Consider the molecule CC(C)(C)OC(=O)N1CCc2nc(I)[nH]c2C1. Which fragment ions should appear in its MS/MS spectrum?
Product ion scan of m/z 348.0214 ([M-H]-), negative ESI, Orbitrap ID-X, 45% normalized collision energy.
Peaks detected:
41.9980 6 CNO-
126.9044 21 I-
218.9414 100 C5H4IN2-
247.9679 55 C6H7IN3-
348.0200 2 C11H15IN3O2-
